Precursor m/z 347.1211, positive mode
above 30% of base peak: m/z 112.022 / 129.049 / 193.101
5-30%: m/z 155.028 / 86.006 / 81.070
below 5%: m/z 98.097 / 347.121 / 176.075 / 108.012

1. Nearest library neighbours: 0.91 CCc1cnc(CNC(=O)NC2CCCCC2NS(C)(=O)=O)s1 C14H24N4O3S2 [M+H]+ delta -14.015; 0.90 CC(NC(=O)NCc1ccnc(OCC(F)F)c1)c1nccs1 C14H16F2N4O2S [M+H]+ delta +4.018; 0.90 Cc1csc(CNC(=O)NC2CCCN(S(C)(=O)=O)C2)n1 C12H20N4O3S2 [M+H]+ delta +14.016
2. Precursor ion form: [M+H]+
3. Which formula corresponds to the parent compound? C13H22N4O3S2
4. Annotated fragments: 193.101 C7H17N2O2S+, 155.028 C6H7N2OS+, 129.049 C5H9N2S+, 112.022 C5H6NS+, 86.006 C3H4NS+
5. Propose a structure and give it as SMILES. CC(NC(=O)NC1CCCCC1NS(C)(=O)=O)c1nccs1
6. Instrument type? Bruker timsTOF Pro 2
7. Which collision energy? 20/40/60 eV combined
8. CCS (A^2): 173.9
